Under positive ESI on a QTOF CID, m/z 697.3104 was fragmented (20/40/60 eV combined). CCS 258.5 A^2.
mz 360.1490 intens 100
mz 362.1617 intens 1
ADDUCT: [2M+Na]+
NEUTRAL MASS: 337.1602
FORMULA: C17H21F2N3O2
FRAGMENTS: 360.1490 C17H21F2N3NaO2+
